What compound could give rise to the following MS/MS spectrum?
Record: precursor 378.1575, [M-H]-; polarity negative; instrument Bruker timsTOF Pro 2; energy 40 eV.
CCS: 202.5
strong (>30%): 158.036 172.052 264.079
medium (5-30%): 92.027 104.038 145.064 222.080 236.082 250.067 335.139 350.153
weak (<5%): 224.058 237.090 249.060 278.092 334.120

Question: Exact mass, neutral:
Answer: 379.1644
Question: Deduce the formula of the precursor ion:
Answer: C20H20N5O3-
Question: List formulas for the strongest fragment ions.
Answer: 237.090 C16H13O2-, 145.064 C10H9O-
Question: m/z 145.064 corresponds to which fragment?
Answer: C10H9O-
Question: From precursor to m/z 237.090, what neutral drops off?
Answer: C4H7N5O
Question: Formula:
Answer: C20H21N5O3
Question: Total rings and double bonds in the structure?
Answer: 13
Question: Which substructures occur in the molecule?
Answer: amide, benzene ring
Question: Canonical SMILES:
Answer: Cc1nnnn1-c1cccc(NC(=O)c2cccc(OCC3CCCO3)c2)c1
